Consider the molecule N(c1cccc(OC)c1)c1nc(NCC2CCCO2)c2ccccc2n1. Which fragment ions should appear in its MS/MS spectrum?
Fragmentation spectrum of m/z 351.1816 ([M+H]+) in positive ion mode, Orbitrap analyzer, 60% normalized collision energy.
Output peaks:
mz,I
267.1247,100
67.0543,56
85.0649,50
43.0180,34
224.1063,33
57.0700,28
207.0796,28
250.0979,27
